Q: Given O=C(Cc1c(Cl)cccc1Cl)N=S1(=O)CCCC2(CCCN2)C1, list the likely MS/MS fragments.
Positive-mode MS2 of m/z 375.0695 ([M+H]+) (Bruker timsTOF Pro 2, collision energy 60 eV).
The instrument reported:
pic 79.055 / 10.2
pic 80.050 / 10.9
pic 81.058 / 5.9
pic 82.065 / 7.8
pic 94.066 / 14.4
pic 95.072 / 10.2
pic 96.081 / 46.3
pic 108.082 / 13.4
pic 109.089 / 6.3
pic 110.097 / 100.0
pic 122.097 / 25.3
pic 142.069 / 22.5
Ion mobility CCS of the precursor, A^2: 177.2
